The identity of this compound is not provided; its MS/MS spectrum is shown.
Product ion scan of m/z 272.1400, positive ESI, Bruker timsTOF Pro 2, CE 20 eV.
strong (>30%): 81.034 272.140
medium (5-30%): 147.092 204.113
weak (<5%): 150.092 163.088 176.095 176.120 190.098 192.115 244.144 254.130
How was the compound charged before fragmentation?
[M+H]+
What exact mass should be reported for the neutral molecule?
271.1321
Note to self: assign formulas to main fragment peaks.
204.113 C11H14N3O+; 192.115 C10H14N3O+; 147.092 C9H11N2+; 81.034 C5H5O+
Which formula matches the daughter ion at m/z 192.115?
C10H14N3O+
What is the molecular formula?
C15H17N3O2
Output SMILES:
O=C1C(NCc2ccco2)CCCN1c1cccnc1
